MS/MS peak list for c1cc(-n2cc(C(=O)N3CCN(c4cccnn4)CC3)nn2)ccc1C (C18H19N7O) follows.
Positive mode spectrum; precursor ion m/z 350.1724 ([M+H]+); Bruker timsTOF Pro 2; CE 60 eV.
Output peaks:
# over 30%
91.0552 [C7H7+], 103.0551, 117.0585, 122.0719 [C6H8N3+], 130.0658, 143.0739, 158.0621, 160.0762
# 5 to 30%
77.0393 [C6H5+], 95.0610 [C5H7N2+], 96.0567 [C4H6N3+], 104.0522, 105.0710, 108.0566 [C5H6N3+], 115.0550, 120.0566 [C6H6N3+], 132.0811, 142.0655, 145.0532 [C7H5N4+], 148.0878 [C8H10N3+]
